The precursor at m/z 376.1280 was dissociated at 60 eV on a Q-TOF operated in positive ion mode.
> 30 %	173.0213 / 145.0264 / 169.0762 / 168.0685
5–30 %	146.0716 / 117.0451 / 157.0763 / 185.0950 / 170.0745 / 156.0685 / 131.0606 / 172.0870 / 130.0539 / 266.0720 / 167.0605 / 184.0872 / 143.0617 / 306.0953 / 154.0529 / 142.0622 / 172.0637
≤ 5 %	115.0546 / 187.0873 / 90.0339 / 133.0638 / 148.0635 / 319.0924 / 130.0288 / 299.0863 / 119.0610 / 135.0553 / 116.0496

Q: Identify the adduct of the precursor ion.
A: [M+H]+
Q: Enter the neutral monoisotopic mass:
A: 375.1195
Q: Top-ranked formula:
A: C19H16F3N3O2
Q: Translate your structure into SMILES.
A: O=C(Nc1ccc2[nH]c(C3CCCO3)nc2c1)c1ccccc1C(F)(F)F
Q: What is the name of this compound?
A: N-[2-(oxolan-2-yl)-1H-1,3-benzodiazol-5-yl]-2-(trifluoromethyl)benzamide
